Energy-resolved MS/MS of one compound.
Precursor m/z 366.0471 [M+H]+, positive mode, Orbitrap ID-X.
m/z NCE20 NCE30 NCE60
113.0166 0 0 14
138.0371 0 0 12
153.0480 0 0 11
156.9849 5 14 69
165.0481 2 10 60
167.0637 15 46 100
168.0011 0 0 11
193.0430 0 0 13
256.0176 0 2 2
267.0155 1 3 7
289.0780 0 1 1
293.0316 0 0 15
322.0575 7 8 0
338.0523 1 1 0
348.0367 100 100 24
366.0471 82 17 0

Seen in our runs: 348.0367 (C16H12ClFN3OS+) tops the low-energy scan, 167.0637 (C8H11N2S+) tops the high-energy scan.
What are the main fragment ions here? 348.0367 C16H12ClFN3OS+, 193.0430 C9H9N2OS+, 167.0637 C8H11N2S+, 165.0481 C8H9N2S+, 156.9849 C7H3ClFO+, 153.0480 C7H9N2S+. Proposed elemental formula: C16H13ClFN3O2S. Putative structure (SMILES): O=c1c(NC(=O)c2c(F)cccc2Cl)c(C)nc2sc(C)c(C)n12.
